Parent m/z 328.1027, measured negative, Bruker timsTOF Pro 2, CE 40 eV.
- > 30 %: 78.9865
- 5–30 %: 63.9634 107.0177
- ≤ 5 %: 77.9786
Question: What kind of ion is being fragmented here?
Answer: [M-H]-
Question: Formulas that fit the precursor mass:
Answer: C15H20FNO4S (+0.8 ppm), C18H17ClFN3 (+1.4 ppm), C14H19NO8 (-3.3 ppm), C7H16F5N5O4 (-6.9 ppm), C11H16FN7O2S (+9.0 ppm); 52 CHNOPSFCl formulas within 10 ppm
Question: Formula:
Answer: C15H20FNO4S
Question: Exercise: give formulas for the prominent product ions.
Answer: 107.0177 C3H7O2S-, 78.9865 CH3O2S-, 63.9634 O2S-
Question: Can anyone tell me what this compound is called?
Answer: 2-(ethanesulfonyl)-N-{[(2R,3S)-2-(4-fluorophenyl)oxolan-3-yl]methyl}acetamide
Question: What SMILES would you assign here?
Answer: CCS(=O)(=O)CC(=O)NCC1CCOC1c1ccc(F)cc1
